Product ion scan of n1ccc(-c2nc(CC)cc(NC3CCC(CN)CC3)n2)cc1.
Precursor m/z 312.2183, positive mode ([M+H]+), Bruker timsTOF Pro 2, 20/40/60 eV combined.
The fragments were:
strong (>30%): 201.114 [C11H13N4+] 312.219 [C18H26N5+]
medium (5-30%): 95.085 [C7H11+] 105.045 [C6H5N2+] 186.090 [C10H10N4+]
weak (<5%): 67.054 [C5H7+] 97.076 [C5H9N2+] 158.072 [C9H8N3+] 159.078 [C9H9N3+] 184.087 [C11H10N3+]
Ion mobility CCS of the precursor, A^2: 188.6
